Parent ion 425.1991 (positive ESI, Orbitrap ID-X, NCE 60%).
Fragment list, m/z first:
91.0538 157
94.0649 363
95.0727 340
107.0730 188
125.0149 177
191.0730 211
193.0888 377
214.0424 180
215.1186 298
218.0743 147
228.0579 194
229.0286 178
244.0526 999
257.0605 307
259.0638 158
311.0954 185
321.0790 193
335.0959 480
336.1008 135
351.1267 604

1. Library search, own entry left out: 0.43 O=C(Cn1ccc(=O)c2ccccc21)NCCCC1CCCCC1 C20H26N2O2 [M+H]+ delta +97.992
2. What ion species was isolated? [M+H]+
3. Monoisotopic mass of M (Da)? 424.1918
4. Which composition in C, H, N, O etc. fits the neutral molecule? C25H29ClN2O2
5. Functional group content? methoxy; benzene ring; pyrazole; aryl chloride
6. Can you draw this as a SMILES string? COc1ccccc1-n1nc(C2CC(C)(C)OC(C)(C)C2)cc1-c1ccc(Cl)cc1
7. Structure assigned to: Cav 2.2 blocker 1
